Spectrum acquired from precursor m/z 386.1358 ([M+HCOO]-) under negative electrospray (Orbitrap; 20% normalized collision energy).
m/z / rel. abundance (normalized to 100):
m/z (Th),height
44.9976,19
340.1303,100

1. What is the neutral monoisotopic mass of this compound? 341.1376
2. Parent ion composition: C19H20N3O6-
3. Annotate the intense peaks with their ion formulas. 340.1303 C18H18N3O4-
4. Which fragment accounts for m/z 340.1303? C18H18N3O4-
5. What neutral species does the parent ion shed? CH2O2 (formic acid from the adduct) to 340.1303
6. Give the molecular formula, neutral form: C18H19N3O4
7. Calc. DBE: 11
8. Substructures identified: amide; benzene ring; pyridine
9. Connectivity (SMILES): Cc1ccc(C(=O)NCCNC(=O)c2ccc3c(c2)OCCO3)cn1
